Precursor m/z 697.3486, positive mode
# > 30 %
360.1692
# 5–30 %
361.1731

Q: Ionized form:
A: [2M+Na]+
Q: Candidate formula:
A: C20H23N3O2
Q: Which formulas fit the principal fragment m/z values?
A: 360.1692 C20H23N3NaO2+
Q: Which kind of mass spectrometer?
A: Bruker timsTOF Pro 2
Q: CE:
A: 20/40/60 eV combined
Q: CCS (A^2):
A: 274.4
